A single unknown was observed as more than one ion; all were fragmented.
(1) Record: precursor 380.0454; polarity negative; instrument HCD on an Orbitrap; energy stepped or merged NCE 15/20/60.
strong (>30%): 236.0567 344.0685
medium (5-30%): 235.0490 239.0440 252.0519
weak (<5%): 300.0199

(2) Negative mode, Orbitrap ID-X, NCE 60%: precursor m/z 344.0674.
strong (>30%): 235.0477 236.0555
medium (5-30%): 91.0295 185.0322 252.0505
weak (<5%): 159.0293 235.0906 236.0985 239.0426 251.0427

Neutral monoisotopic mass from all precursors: 345.0760 from 380.0454 as [M+Cl]-; 345.0747 from 344.0674 as [M-H]-.
- State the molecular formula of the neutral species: C14H14F3N3O2S
- Propose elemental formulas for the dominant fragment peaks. from the [M+Cl]- precursor, 344.0685 C14H13F3N3O2S-
- SMILES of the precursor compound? CN(C)S(=O)(=O)c1ccc(Nc2cccc(C(F)(F)F)c2)nc1
- Name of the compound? N,N-dimethyl-6-[3-(trifluoromethyl)anilino]-3-pyridinesulfonamide
